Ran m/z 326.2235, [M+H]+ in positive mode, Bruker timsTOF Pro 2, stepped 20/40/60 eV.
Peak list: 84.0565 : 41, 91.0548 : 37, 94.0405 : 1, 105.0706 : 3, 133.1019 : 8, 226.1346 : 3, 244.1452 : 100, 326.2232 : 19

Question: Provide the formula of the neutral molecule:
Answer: C20H27N3O
Question: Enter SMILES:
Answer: CC(C)C(C(=O)Nc1ccn(C2CCCCC2)n1)c1ccccc1
